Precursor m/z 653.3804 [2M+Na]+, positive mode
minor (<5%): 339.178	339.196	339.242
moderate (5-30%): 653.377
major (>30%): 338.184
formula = C18H25N3O2
fragments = 338.184 C18H25N3NaO2+
instrument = Bruker timsTOF Pro 2
collision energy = 20 eV
ccs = 268.3
